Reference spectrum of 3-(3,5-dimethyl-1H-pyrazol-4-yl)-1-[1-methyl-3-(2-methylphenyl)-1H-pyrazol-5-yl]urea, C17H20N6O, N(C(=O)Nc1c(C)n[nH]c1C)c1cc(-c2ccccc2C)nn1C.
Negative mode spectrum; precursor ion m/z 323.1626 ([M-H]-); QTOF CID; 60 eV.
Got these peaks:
ProductMz    Rel. Int.
136.0522     139
171.0802     1000
182.0718     77
184.0883     241
